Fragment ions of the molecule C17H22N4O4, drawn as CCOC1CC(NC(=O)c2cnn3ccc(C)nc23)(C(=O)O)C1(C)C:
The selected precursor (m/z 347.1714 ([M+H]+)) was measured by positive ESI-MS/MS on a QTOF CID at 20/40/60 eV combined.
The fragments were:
105.0451;51
132.0560;60 = C7H6N3+
160.0511;999 = C8H6N3O+
301.1665;52 = C16H21N4O2+
347.1717;26 = C17H23N4O4+
CCS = 178.3
